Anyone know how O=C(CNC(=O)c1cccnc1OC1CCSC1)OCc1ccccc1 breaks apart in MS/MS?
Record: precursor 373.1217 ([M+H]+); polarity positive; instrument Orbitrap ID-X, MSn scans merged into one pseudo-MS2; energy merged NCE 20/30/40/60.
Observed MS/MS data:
mz,intensity,formula
287.1031,41,C15H15N2O4+
179.0452,43,C8H7N2O3+
122.0235,63,C6H4NO2+
91.0540,999,C7H7+
87.0260,203,C4H7S+
65.0385,398,
63.0228,45,C5H3+
51.0229,42,C4H3+
